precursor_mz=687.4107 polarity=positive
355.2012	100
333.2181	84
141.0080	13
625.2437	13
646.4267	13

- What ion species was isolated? [2M+Na]+
- MONOISOTOPIC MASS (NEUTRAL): 332.2100
- Identify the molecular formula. C19H28N2O3
- Best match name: 4-ethoxy-N-(2-phenoxycyclopentyl)piperidine-1-carboxamide
- Proposed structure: c1cccc(OC2CCCC2NC(=O)N2CCC(OCC)CC2)c1
- Instrument: Bruker timsTOF Pro 2
- CE: 20 eV
- Collision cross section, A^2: 260.6
